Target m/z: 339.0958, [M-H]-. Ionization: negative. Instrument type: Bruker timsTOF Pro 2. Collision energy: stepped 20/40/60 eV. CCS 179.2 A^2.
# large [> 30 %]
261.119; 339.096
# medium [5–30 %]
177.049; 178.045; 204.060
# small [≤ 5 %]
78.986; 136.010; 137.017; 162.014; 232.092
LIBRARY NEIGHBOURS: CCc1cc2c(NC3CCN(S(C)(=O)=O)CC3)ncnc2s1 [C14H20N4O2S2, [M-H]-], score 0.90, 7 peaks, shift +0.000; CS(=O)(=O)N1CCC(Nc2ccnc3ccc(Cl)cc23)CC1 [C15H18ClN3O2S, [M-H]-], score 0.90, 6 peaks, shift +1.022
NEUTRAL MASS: 340.1028
CANDIDATE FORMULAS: C14H20N4O2S2 (+0.9 ppm), C14H20F3O4P (-6.0 ppm), C14H23ClFO4P (+7.1 ppm), C10H18ClFN6O4 (-9.2 ppm); 91 CHNOPSFCl formulas within 10 ppm
FORMULA: C14H20N4O2S2
FRAGMENTS: 261.119 C13H17N4S-; 232.092 C12H14N3S-; 204.060 C10H10N3S-; 178.045 C8H8N3S-; 177.049 C9H9N2S-
SMILES: Cc1nc(NC2CCN(S(C)(=O)=O)CC2)c2c(C)csc2n1
